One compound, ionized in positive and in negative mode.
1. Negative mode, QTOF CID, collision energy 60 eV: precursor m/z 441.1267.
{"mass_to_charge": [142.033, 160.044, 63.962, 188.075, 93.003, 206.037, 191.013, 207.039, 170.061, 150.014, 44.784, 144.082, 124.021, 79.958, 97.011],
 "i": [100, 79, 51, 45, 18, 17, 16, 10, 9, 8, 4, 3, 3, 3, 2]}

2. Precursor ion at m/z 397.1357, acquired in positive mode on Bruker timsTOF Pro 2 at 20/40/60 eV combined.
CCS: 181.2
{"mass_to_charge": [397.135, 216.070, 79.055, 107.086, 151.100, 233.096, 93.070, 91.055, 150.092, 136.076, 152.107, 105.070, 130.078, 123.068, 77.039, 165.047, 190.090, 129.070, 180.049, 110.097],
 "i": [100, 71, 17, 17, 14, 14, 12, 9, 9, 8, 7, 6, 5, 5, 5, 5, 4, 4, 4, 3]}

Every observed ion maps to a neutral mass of 396.1285 from 441.1267 as [M+HCOO]-, 396.1284 from 397.1357 as [M+H]+.
1. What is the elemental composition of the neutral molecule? C19H25ClN2O3S
2. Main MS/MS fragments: from the [M+H]+ precursor, 216.070 C9H14NO3S+, 107.086 C8H11+, 93.070 C7H9+, 91.055 C7H7+, 79.055 C6H7+
3. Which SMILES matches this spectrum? O=C(NCC1(c2cccc(Cl)c2)CC1)N1CCCC2(CCS(=O)(=O)C2)C1
